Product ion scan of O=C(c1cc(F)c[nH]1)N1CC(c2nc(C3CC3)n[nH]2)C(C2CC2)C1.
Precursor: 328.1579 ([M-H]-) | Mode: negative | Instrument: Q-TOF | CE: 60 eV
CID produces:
strong (>30%): 174.1036 217.1455
medium (5-30%): 134.0722 172.0880 158.0721 121.0653
weak (<5%): 147.0805 215.1304
